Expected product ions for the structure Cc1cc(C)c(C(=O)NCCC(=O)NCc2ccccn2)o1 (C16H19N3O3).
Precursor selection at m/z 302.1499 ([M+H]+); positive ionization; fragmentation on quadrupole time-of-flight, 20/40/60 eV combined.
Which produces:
123.0445  100% C7H7O2+
194.0817  33% C10H12NO3+
109.0764  18% C6H9N2+
92.0498  17% C6H6N+
152.0712  15% C8H10NO2+
302.1502  7% C16H20N3O3+
163.0870  6% C9H11N2O+
206.0926  6% C10H12N3O2+
145.0765  4% C9H9N2+
284.1392  2% C16H18N3O2+
CCS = 170.2
